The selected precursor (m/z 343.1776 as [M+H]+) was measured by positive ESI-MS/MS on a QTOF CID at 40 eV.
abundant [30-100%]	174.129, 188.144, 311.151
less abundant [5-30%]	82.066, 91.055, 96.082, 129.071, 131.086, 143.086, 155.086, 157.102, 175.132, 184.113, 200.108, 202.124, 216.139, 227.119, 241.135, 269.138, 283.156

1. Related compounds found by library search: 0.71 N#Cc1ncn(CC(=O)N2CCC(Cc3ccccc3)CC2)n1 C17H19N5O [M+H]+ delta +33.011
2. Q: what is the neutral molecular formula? C18H22N4O3
3. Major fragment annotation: 311.151 C17H19N4O2+, 188.144 C13H18N+, 174.129 C12H16N+, 129.071 C10H9+, 82.066 C5H8N+
4. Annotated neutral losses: CH4O (methanol) to 311.151
5. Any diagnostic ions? 91.055 = benzyl/tropylium
6. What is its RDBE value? 10
7. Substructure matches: ester; amide; methoxy; benzene ring; piperidine
8. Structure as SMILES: COC(=O)c1ncn(CC(=O)N2CCC(Cc3ccccc3)CC2)n1
